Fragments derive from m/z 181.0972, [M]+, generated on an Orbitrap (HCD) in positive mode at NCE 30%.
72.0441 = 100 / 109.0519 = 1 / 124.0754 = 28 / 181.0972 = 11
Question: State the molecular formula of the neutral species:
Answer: C9H13N2O2+
Question: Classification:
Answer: Pyridines and derivatives / Methylpyridines
Question: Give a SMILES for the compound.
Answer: CN(C)C(=O)Oc1ccc[n+](C)c1
Question: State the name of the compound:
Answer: pyridostigmine
